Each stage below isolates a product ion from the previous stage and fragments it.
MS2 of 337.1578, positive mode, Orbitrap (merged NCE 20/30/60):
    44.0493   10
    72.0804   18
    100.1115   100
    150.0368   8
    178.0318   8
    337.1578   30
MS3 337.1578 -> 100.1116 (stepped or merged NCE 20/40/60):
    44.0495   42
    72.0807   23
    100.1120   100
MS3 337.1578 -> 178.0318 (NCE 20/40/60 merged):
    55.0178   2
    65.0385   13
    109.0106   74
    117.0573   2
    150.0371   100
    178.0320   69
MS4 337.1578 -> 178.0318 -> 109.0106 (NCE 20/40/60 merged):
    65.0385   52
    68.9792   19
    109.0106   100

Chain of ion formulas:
C17H25N2O3S+ -(C11H11NO3S)-> C6H14N+
C17H25N2O3S+ -(C8H17NO2)-> C9H8NOS+ -(C3H3NO)-> C6H5S+
adduct: [M+H]+
formula: C17H24N2O3S
name: 2-(diethylamino)ethyl (2-methyl-3-oxo-3,4-dihydro-2H-1,4-benzothiazin-2-yl)acetate
smiles: CCN(CC)CCOC(=O)CC1(C)Sc2ccccc2NC1=O
